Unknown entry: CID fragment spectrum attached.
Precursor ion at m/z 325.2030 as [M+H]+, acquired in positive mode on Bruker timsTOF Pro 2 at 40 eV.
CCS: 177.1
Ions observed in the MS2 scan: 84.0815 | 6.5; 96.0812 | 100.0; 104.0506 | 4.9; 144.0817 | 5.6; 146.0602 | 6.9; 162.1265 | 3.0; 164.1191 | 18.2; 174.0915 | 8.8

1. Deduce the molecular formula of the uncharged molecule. C19H24N4O
2. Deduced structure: O=C(CCN1CCCC1Cn1cccn1)N1CCc2ccccc21
